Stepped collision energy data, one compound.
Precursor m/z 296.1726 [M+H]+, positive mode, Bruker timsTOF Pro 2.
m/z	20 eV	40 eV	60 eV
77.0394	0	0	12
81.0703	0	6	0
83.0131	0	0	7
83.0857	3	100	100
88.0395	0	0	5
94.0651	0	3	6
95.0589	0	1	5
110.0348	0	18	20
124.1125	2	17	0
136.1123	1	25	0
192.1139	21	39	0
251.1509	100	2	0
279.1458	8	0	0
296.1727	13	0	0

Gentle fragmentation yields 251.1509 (C12H19N4O2+) as the main ion, while stronger fragmentation makes 83.0857 (C6H11+) the main ion.
Question: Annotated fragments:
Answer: 251.1509 C12H19N4O2+, 192.1139 C10H14N3O+, 110.0348 C4H4N3O+, 83.0857 C6H11+
Question: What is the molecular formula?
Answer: C13H21N5O3
Question: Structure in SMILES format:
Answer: Cc1c(C(=O)NCC(O)C(N)=O)nnn1CC1CCCC1
Question: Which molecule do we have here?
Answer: 3-{[1-(cyclopentylmethyl)-5-methyl-1H-1,2,3-triazol-4-yl]formamido}-2-hydroxypropanamide
